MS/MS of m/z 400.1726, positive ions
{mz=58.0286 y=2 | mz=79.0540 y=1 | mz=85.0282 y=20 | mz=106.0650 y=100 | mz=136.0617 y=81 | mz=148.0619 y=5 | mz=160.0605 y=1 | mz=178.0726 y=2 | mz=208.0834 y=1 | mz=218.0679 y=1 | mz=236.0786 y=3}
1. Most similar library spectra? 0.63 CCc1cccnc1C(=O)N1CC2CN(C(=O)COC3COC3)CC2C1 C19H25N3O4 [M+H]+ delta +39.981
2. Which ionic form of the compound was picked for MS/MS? [M+H]+
3. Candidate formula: C18H21N7O4
4. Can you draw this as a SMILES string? c1nc(NCc2ccc(N)cc2)c2ncn(C3OC(C(=O)NC)C(O)C3O)c2n1
5. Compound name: Ab-meca
6. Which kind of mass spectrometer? Orbitrap ID-X
7. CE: NCE 60
